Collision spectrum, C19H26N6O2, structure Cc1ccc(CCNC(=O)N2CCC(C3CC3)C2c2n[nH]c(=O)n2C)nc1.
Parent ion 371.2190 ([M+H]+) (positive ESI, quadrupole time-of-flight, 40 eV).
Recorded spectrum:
110.097,10
120.081,48
163.087,100
CCS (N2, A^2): 183.5
